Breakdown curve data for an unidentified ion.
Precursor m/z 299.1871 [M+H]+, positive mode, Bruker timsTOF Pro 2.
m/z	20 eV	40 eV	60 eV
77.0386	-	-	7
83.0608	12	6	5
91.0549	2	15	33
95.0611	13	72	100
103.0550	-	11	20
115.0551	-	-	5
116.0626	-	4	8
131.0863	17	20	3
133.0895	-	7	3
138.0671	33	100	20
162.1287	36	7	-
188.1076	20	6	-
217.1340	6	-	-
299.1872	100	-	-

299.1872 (C17H23N4O+) is most intense at low collision energy but is overtaken by 95.0611 (C5H7N2+) at high collision energy.
Question: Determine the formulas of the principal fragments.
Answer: 188.1076 C12H14NO+, 162.1287 C11H16N+, 138.0671 C6H8N3O+, 131.0863 C10H11+, 103.0550 C8H7+, 95.0611 C5H7N2+, 91.0549 C7H7+, 83.0608 C4H7N2+
Question: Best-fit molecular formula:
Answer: C17H22N4O
Question: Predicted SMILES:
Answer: c1cccc(C2(CN(C)C(=O)NCc3ccnn3C)CC2)c1
